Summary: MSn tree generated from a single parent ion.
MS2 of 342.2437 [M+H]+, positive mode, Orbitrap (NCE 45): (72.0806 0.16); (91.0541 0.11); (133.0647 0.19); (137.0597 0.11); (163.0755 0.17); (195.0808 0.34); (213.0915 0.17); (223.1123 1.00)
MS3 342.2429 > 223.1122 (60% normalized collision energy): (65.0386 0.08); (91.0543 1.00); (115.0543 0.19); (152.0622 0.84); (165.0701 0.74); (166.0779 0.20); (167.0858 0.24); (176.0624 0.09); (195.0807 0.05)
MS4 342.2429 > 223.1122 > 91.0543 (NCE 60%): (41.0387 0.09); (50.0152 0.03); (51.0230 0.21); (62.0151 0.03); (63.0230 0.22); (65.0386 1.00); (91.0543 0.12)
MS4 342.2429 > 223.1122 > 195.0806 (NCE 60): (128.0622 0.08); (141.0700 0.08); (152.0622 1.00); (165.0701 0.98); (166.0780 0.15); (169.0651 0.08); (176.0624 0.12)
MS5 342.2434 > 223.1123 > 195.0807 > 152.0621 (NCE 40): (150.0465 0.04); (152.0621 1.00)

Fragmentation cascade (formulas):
C22H32NO2+ -(C6H17NO)-> C16H15O+ -(C9H8O)-> C7H7+
C22H32NO2+ -(C6H17NO)-> C16H15O+ -(C2H4)-> C14H11O+ -(C2H3O)-> C12H8+
Question: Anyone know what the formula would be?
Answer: C22H31NO2
Question: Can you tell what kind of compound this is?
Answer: Benzenoids > Benzene and substituted derivatives > Diphenylmethanes
Question: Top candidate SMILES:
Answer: CC(C)N(CCC(c1ccccc1)c1cc(CO)ccc1O)C(C)C
Question: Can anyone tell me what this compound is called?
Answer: Desfesoterodine
